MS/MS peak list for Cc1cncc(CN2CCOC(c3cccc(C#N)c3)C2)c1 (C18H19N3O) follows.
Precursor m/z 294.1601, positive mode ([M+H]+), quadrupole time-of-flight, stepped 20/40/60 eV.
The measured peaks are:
strong (>30%): 106.0654 [C7H8N+] 108.0812 [C7H10N+] 294.1601 [C18H20N3O+]
medium (5-30%): 77.0390 [C6H5+] 79.0548 [C6H7+] 93.0578 [C6H7N+] 94.0654 [C6H8N+] 107.0729 [C7H9N+]
weak (<5%): 92.0502 [C6H6N+]
CCS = 166.9
